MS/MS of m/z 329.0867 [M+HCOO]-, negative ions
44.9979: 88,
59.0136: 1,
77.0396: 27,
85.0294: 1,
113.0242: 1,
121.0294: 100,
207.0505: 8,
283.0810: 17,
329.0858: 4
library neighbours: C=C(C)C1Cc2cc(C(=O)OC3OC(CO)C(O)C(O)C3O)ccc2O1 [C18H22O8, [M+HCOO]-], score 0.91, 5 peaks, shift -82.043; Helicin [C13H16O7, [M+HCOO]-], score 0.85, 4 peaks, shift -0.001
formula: C13H16O7
fragments: 283.0810 C13H15O7-; 207.0505 C7H11O7-; 121.0294 C7H5O2-; 77.0396 C6H5-; 44.9979 CHO2-
class: Organooxygen compounds / Carbohydrates and carbohydrate conjugates
np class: Shikimates and Phenylpropanoids; Phenolic acids (C6-C1)
name: periplanetin
smiles: O(C(=O)c1ccccc1)C1OC(CO)C(O)C(O)C1O
reported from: Cydonia oblonga, Chaenomeles sinensis, Prunus serotina, Prunus laurocerasus
instrument: Orbitrap ID-X, MSn scans merged into one pseudo-MS2
collision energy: stepped or merged NCE 15/20/40/60
